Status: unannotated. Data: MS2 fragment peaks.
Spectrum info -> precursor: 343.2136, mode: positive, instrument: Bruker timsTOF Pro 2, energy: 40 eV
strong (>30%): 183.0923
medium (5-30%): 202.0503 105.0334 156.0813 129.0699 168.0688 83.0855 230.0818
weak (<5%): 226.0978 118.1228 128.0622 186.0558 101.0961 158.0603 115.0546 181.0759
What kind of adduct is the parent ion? [M+H]+
Calculate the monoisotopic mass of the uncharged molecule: 342.2056
Assigned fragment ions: 226.0978 C13H12N3O+, 183.0923 C12H11N2+, 168.0688 C11H8N2+, 118.1228 C6H16NO+, 83.0855 C6H11+
Name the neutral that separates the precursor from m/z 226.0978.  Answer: C6H15NO
Which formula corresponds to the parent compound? C19H26N4O2
Compound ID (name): 3-(1-hydroxy-2-methylpentan-2-yl)-1-{1-[4-(pyrimidin-5-yl)phenyl]ethyl}urea
Assigned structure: CCCC(C)(CO)NC(=O)NC(C)c1ccc(-c2cncnc2)cc1
